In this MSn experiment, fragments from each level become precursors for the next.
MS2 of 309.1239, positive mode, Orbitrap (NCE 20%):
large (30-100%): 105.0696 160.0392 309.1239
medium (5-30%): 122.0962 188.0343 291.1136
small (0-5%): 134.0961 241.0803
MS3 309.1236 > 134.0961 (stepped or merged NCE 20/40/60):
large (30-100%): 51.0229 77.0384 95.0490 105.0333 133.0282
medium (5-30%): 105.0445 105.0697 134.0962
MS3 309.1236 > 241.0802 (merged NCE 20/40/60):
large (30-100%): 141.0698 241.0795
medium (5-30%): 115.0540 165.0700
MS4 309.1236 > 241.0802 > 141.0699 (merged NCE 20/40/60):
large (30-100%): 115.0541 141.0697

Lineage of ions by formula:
C18H17N2O3+ -(C9H5NO3)-> C9H12N+
1. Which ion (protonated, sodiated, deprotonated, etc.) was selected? [M+H]+
2. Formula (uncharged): C18H16N2O3
3. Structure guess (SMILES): O=C(CN1C(=O)c2ccccc2C1=O)NCCc1ccccc1
